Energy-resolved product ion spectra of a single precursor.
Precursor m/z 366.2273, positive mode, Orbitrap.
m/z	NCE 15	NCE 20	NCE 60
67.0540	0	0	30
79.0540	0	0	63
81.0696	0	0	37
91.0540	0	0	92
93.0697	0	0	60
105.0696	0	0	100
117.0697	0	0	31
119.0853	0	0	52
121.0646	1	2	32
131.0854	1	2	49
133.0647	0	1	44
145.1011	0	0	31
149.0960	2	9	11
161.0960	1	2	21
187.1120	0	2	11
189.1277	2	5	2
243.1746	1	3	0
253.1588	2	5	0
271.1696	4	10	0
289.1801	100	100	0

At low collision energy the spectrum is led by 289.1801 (C18H25O3+); at high energy, 105.0696 (C8H9+) takes over.
{"adduct": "[M+NH4]+", "formula": "C20H28O5", "class": "Lipids and lipid-like molecules > Fatty Acyls > Eicosanoids", "smiles": "CCC=CCC1C(=O)C=CC1(CCCCC1CCC(=O)O1)OC(C)=O"}
